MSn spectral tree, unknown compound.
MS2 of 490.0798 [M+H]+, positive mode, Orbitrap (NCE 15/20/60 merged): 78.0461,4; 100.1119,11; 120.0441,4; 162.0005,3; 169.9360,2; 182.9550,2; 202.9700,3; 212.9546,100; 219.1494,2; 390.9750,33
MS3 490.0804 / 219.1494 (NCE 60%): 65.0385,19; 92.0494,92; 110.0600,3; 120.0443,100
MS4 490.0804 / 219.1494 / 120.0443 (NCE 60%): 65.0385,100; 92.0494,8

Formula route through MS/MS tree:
C22H25BrN3O3S+, minus C9H6BrNO2S gives C13H19N2O+, minus C6H13N gives C7H6NO+
Suggest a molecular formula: C22H24BrN3O3S
SMILES: C1CCCCC1NC(=O)c1ccccc1NC(=S)NC(=O)c1ccc(OC)c(Br)c1
